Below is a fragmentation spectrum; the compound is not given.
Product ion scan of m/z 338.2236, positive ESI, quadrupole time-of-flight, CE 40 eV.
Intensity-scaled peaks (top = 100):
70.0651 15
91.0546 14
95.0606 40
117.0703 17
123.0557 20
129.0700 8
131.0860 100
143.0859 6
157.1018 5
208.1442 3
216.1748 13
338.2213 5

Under [M+H]+, neutral M equals 338.2236 - 1.0073 = 337.2163 Da.
Mass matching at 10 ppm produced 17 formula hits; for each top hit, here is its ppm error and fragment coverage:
C18H28FN3O2 -0.7 ppm, 100%
C19H32NO2P -2.2 ppm, 73%
C21H27N3O +2.7 ppm, 100%
C14H24FN9 +7.3 ppm, 91%
C18H31N3OS -7.3 ppm, 100%
Parsimony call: C21H27N3O (+2.7 ppm, RDBE 10) beats C18H28FN3O2, which covers the fragments equally but needs more heteroatom kinds.
My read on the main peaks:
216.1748 C15H22N+, loss of C6H6N2O
143.0859 C11H11+, loss of C10H17N3O
131.0860 C10H11+, loss of C11H17N3O
129.0700 C10H9+, loss of C11H19N3O
123.0557 C6H7N2O+, loss of C15H21N
117.0703 C9H9+, loss of C12H19N3O
95.0606 C5H7N2+, loss of C16H21NO
91.0546 C7H7+, loss of C14H21N3O; benzyl/tropylium
70.0651 C4H8N+, loss of C17H20N2O; pyrrolinium (proline/pyrrolidine immonium)
Structure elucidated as Cn1cc(CC(=O)N2CCCC2CC2CCCc3ccccc32)cn1; its formula is C21H27N3O.
